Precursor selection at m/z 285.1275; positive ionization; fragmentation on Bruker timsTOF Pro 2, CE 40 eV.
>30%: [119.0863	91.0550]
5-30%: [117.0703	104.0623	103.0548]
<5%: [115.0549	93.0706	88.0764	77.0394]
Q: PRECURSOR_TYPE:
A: [M+H]+
Q: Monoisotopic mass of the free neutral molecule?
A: 284.1195
Q: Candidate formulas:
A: C13H20N2O3S (+2.7 ppm), C12H22ClFO4 (+4.1 ppm), C16H16F4 (+5.0 ppm), C10H24N2O3S2 (-9.2 ppm); 29 CHNOPSFCl formulas within 10 ppm
Q: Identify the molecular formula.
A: C13H20N2O3S
Q: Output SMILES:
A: c1ccc(C)c(CCNS(=O)(=O)N2CCOCC2)c1
